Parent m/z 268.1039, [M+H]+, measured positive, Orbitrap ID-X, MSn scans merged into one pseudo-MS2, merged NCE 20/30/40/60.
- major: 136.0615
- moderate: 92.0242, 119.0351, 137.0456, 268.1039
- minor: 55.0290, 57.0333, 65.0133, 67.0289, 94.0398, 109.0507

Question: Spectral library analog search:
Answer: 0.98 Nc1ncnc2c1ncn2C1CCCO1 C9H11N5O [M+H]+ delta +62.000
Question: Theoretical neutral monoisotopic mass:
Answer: 267.0968
Question: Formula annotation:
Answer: C10H13N5O4
Question: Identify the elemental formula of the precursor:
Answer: C10H14N5O4+
Question: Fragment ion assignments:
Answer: 136.0615 C5H6N5+, 119.0351 C5H3N4+
Question: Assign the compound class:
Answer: Purine nucleosides
Question: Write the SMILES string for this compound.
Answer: Nc1ncnc2c1ncn2C1OC(CO)C(O)C1O
